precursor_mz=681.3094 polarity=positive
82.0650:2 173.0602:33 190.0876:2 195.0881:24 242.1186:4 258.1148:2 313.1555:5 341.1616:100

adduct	[2M+H]+
neutral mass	340.1535
formula	C18H20N4O3
fragments	341.1616 C18H21N4O3+; 195.0881 C8H11N4O2+; 173.0602 C11H9O2+
smiles	c1(C)c(C(=O)N2CCC(O)(Cn3ccnn3)C2)oc2c(C)cccc12
name	1-(3,7-dimethyl-1-benzofuran-2-carbonyl)-3-[(1H-1,2,3-triazol-1-yl)methyl]pyrrolidin-3-ol
instrument	Bruker timsTOF Pro 2
collision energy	40 eV
ccs	259.8
